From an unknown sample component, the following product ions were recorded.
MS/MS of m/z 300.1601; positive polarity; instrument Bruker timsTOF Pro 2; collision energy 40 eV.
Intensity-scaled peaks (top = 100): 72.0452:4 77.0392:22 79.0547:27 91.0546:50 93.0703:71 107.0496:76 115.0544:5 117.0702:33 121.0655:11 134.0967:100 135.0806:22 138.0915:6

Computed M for [M+H]+: 300.1601 - 1.0073 = 299.1528
Neutral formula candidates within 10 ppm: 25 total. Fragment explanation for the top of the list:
C11H21N7OS 0.0 ppm, 100%
C18H21NO3 +2.3 ppm, 100%
C12H22N5O2P +5.7 ppm, 100%
Equal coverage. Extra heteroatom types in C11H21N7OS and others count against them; C18H21NO3 stands (+2.3 ppm, RDBE 9).
Fragment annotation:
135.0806 C9H11O+, loss of C9H11NO2
134.0967 C9H12N+, loss of C9H10O3
121.0655 C8H9O+, loss of C10H13NO2
117.0702 C9H9+, loss of C9H13NO3
107.0496 C7H7O+, loss of C11H15NO2
93.0703 C7H9+, loss of C11H13NO3
91.0546 C7H7+, loss of C11H15NO3
79.0547 C6H7+, loss of C12H15NO3
77.0392 C6H5+, loss of C12H17NO3; phenyl
Substructures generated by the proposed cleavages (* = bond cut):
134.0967 *NC(*)(CC)c1ccccc1
121.0655 *C(=O)C1CC2C=CC1C2
117.0702 *C(*)(CC)c1ccccc1
93.0703 *C1CC2C=CC1C2
The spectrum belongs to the C18H21NO3 compound N(C(=O)C1CC2C=CC1C2)C(CC)(C(=O)O)c1ccccc1.
